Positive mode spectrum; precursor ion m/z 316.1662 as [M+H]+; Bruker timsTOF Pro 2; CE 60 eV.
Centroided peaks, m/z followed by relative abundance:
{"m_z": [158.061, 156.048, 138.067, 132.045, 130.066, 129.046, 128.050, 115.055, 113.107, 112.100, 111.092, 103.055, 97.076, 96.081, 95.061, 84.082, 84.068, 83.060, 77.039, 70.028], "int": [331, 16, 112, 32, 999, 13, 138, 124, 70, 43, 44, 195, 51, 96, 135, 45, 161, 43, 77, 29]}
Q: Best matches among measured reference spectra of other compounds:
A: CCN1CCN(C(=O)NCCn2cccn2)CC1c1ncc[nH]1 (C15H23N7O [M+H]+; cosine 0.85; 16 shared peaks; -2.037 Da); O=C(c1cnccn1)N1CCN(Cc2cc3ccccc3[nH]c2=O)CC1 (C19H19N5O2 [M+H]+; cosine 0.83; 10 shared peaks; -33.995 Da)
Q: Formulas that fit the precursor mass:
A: C10H21N9OS (-0.2 ppm), C17H21N3O3 (+2.0 ppm), C13H25F3NO2P (+4.5 ppm), C11H22N7O2P (+5.3 ppm); 34 CHNOPSFCl formulas within 10 ppm
Q: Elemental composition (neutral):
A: C17H21N3O3
Q: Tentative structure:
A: NC(=O)CC1(O)CCCN(Cc2cc3ccccc3[nH]c2=O)C1
